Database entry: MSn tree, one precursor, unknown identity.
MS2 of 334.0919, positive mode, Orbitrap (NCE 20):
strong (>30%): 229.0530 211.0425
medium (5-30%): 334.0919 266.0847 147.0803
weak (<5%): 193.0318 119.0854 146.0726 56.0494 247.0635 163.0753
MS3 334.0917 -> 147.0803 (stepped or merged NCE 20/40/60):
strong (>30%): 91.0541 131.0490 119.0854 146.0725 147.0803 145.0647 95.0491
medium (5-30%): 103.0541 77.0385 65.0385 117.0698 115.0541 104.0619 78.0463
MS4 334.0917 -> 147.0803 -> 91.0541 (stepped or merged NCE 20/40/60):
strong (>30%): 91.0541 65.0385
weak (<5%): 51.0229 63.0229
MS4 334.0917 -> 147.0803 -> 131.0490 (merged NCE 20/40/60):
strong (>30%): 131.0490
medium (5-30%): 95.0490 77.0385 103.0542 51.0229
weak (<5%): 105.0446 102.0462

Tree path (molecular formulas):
C14H18F2NO4S+ -(C4H7F2NO3S)-> C10H11O+ -(C3H4O)-> C7H7+
C14H18F2NO4S+ -(C4H7F2NO3S)-> C10H11O+ -(CH4)-> C9H7O+
- Adduct: [M+H]+
- Deduce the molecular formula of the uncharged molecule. C14H17F2NO4S
- Report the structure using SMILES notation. CC1(C)Cc2cccc(S(=O)(=O)N3CC(OC(F)F)C3)c2O1
